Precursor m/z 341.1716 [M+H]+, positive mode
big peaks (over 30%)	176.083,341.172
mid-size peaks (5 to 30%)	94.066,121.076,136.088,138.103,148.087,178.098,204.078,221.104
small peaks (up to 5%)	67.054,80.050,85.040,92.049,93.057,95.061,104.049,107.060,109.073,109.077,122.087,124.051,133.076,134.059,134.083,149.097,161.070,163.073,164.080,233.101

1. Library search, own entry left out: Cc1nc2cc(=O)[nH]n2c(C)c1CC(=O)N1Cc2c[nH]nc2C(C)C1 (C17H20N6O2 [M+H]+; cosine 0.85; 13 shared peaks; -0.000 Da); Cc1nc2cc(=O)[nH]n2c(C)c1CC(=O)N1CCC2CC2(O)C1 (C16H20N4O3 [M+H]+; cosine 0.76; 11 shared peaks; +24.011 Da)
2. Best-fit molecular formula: C17H20N6O2
3. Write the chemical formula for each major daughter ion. 176.083 C9H10N3O+, 136.088 C7H10N3+, 121.076 C7H9N2+
4. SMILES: Cc1n[nH]c2c1CN(C(=O)Cc1c(C)nc3cc(=O)[nH]n3c1C)CC2
5. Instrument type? Bruker timsTOF Pro 2
6. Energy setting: stepped 20/40/60 eV
7. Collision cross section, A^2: 186.7
